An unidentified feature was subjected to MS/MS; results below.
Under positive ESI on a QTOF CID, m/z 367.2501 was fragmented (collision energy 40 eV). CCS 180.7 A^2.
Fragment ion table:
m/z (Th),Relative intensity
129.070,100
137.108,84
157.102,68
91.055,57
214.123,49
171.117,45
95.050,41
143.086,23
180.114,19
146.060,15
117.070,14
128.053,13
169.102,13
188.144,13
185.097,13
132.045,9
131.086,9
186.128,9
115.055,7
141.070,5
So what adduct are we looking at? [M+H]+. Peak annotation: 214.123 C14H16NO+, 171.117 C13H15+, 157.102 C12H13+, 143.086 C11H11+, 137.108 C8H13N2+, 129.070 C10H9+, 95.050 C6H7O+, 91.055 C7H7+. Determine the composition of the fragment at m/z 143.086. C11H11+. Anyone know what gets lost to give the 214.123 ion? C8H15N3. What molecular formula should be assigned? C22H30N4O. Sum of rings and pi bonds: 10. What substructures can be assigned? urea; benzene ring; pyrrolidine; pyrazole. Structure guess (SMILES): Cc1nn(C)c(C)c1CCNC(=O)N1CC(c2ccccc2)C2CCCC21.
